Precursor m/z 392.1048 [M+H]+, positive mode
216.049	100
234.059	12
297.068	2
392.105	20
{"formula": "C19H16F3N3OS", "groups": "amide, benzene ring, pyridine, thiazole, trifluoromethyl", "smiles": "Cc1ccc(-c2nc(C(=O)N(CC(F)(F)F)c3ccccn3)cs2)c(C)c1", "instrument": "Bruker timsTOF Pro 2", "collision_energy": "20 eV", "ccs": "187.2"}
